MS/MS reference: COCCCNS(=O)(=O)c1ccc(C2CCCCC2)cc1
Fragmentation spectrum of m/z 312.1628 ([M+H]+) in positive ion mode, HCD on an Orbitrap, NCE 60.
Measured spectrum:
58.0648 4 C3H8N+
67.0539 9 C5H7+
79.0538 8 C6H7+
81.0695 10 C6H9+
91.0538 100 C7H7+
93.0695 4
105.0695 21 C8H9+
117.0695 24 C9H9+
131.0852 15 C10H11+
177.1272 18
223.0787 5 C12H15O2S+
